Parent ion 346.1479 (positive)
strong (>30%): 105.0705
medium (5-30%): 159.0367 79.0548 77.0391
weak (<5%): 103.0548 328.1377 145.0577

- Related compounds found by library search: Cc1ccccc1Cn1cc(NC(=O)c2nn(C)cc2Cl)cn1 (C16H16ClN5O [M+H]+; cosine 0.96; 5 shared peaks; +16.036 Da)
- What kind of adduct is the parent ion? [M+H]+
- Monoisotopic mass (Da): 345.1401
- Which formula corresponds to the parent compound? C17H17F2N5O
- Annotate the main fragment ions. 159.0367 C6H5F2N2O+, 77.0391 C6H5+
- What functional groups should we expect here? amide, benzene ring, pyrazole
- Annotation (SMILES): Cc1ccc(Cn2nccc2NC(=O)c2ccn(CC(F)F)n2)cc1
- MS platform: Bruker timsTOF Pro 2
- Energy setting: 40 eV
- CCS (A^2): 185.1
